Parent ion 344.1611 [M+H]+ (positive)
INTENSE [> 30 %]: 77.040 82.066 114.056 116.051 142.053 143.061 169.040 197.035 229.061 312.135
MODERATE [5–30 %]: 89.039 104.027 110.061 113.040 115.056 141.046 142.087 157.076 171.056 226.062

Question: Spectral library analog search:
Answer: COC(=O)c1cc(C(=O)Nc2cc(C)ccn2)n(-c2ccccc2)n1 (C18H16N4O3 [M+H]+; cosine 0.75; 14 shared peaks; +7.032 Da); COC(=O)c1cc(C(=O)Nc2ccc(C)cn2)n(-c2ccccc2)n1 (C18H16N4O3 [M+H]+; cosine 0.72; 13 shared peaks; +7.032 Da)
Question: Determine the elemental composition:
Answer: C18H21N3O4
Question: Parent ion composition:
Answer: C18H22N3O4+
Question: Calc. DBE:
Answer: 10
Question: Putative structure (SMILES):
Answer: COC(=O)c1cc(C(=O)N2CCC(OC)CC2)n(-c2ccccc2)n1
Question: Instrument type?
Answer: Bruker timsTOF Pro 2
Question: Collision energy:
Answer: 60 eV
Question: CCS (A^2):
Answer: 184.0
